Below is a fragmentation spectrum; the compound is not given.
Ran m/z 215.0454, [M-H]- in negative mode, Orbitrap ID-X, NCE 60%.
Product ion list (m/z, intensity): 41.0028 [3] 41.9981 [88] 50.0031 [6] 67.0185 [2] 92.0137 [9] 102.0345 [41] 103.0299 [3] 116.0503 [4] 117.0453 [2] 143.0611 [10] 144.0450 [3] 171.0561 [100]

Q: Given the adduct [M-H]-, what is the neutral mass? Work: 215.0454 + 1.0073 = 216.0527 Da.
Candidate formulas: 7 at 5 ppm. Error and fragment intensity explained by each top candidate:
C6H9ClN6O +0.2 ppm, 41%
C6H8F4N2O2 +2.2 ppm, 34%
C9H10F2N2S -2.8 ppm, 24%
C11H8N2O3 -3.8 ppm, 100%
In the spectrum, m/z 171.0561 is attributed to C10H7N2O- from C11H8N2O3, which C6H9ClN6O cannot reproduce.
We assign C11H8N2O3, which fits the MS/MS peaks best (-3.8 ppm; RDBE = 9).
Assign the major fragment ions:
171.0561 C10H7N2O-, loss of carbon dioxide (CO2)
143.0611 C9H7N2-, loss of C2O3
92.0137 C5H2NO-, loss of C6H5NO2
41.9981 CNO-, loss of C10H7NO2; cyanate
Assign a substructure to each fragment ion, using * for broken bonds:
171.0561 *c1ccc(-c2cccnc2)[nH]c1=O
92.0137 *c1ccc(*)c(=O)[nH]1
Verdict: O=C(O)c1ccc(-c2cccnc2)[nH]c1=O (formula C11H8N2O3).
